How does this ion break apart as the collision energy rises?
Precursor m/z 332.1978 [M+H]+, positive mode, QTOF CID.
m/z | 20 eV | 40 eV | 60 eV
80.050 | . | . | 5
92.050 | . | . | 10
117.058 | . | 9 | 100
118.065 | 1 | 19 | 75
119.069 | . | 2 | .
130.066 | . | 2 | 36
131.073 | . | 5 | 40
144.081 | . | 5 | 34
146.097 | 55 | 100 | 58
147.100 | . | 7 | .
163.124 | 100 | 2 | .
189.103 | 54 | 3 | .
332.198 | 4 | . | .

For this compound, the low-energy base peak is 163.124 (C10H15N2+) and the high-energy base peak is 117.058 (C8H7N+).
Fragments: 189.103 C11H13N2O+; 163.124 C10H15N2+; 146.097 C10H12N+; 144.081 C10H10N+; 131.073 C9H9N+; 130.066 C9H8N+; 118.065 C8H8N+; 117.058 C8H7N+
Formula: C18H25N3O3
Smiles: C(=O)(NC1CCC(C(=O)O)CC1)NC(c1ccccn1)C1CCC1
